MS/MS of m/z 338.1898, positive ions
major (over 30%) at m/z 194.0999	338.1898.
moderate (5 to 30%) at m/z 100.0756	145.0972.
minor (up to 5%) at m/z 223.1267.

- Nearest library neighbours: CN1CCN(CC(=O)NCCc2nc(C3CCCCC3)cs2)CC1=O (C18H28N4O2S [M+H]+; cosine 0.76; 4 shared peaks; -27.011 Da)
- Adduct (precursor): [M+H]+
- Formula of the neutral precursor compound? C17H27N3O2S
- Anyone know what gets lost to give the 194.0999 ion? C6H12N2O2
- Substructures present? amide, tertiary amine, morpholine, thiazole
- Assigned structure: O=C(CN1CCOCC1)NCCc1nc(C2CCCCC2)cs1
- Putative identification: N-[2-(4-cyclohexyl-1,3-thiazol-2-yl)ethyl]-2-(morpholin-4-yl)acetamide
- MS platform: Orbitrap ID-X
- Which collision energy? 20% (normalized)
